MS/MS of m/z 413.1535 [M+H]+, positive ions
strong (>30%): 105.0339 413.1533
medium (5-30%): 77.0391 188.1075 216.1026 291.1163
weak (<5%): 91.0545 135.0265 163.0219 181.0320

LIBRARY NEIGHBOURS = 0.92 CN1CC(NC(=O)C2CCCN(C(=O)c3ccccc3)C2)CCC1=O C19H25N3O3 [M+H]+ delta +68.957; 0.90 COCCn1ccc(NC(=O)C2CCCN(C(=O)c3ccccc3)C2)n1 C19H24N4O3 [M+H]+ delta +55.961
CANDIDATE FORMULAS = C22H24N2O4S (+1.3 ppm), C25H23F3S (-2.5 ppm), C18H28F3O3PS (+3.2 ppm), C19H28N2O4S2 (-6.9 ppm); 175 CHNOPSFCl formulas within 10 ppm
FORMULA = C22H24N2O4S
GROUPS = amide; sulfone; benzene ring; piperidine
SMILES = O=C(NCc1ccc2c(c1)CCS2(=O)=O)C1CCCN(C(=O)c2ccccc2)C1
INSTRUMENT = Bruker timsTOF Pro 2
COLLISION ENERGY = 20/40/60 eV combined
CCS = 185.0
